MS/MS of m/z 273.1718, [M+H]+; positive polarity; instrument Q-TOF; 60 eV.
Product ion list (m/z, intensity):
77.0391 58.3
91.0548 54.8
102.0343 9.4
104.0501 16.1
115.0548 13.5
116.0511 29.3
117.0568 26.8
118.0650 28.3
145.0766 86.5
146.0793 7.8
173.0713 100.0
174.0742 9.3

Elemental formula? C15H20N4O
Which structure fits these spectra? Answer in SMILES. Cc1ccc2c(C(=O)N3CCCC(N)C3)cnn2c1C
Compound: 1-{6,7-dimethylpyrazolo[1,5-a]pyridine-3-carbonyl}piperidin-3-amine
